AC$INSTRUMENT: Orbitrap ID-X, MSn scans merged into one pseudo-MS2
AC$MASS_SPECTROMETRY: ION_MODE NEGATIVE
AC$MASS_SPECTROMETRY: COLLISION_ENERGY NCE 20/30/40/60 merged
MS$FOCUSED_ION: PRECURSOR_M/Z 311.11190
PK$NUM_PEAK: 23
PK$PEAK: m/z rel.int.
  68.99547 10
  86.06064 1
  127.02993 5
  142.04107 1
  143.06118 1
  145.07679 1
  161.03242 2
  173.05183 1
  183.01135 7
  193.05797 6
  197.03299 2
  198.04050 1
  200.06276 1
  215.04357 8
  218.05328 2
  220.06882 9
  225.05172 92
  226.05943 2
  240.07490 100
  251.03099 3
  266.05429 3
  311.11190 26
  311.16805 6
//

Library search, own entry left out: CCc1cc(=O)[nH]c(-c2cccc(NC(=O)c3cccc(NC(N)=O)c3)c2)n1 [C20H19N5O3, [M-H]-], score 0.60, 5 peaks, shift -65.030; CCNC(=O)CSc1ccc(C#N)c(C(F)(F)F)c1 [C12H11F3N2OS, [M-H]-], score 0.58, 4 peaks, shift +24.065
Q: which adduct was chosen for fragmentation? [M-H]-
Neutral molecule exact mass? 312.1198
Formula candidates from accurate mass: C13H26Cl2N2S (-0.6 ppm), C12H12N10O (-1.2 ppm), C14H15F3N4O (-2.0 ppm), C19H20O2S (+2.5 ppm); 21 CHNOPSFCl formulas within 5 ppm
Anyone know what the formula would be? C14H15F3N4O
Fragment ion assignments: 240.07490 C11H9F3N3-; 220.06882 C11H8F2N3-; 68.99547 CF3-
Connectivity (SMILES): CCNC(=O)CN(C)c1nc(C(F)(F)F)nc2ccccc12
